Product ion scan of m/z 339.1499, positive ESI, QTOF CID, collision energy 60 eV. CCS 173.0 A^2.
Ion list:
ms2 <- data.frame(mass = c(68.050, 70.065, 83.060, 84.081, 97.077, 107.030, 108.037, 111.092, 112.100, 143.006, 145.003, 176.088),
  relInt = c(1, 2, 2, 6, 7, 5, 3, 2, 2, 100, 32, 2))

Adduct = [M+H]+
Fragments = 143.006 C7H5ClF+; 107.030 C7H4F+; 97.077 C5H9N2+; 84.081 C5H10N+
Formula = C15H20ClFN6
Rdbe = 8
Groups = tertiary amine; benzene ring; piperazine; aryl fluoride; aryl chloride
Smiles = CC(c1nnnn1C)N1CCN(Cc2ccc(F)cc2Cl)CC1
